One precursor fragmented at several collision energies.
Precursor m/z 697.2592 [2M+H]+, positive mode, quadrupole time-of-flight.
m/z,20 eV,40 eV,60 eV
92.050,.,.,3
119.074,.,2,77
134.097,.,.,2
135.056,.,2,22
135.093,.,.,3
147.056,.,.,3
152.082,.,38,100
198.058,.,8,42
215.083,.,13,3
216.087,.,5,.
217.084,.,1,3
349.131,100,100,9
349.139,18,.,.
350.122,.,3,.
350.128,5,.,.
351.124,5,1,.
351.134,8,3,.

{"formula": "C16H20N4O3S", "smiles": "CC(NC(=O)NCc1cccnc1)c1ccccc1NS(C)(=O)=O"}
